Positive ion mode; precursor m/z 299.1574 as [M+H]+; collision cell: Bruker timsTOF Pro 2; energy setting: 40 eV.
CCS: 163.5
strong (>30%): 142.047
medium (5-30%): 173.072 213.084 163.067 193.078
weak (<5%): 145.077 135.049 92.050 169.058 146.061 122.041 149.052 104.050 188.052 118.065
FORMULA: C15H20F2N2O2
PRECURSOR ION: C15H21F2N2O2+
FRAGMENTS: 213.084 C10H11F2N2O+, 193.078 C10H10FN2O+, 163.067 C9H8FN2+, 142.047 C7H6F2N+, 135.049 C5H7F2NO+, 92.050 C6H6N+
GROUPS: amide, pyridine, morpholine
SMILES: CCC1(C)COCCN1C(=O)C(F)(F)c1ncccc1C
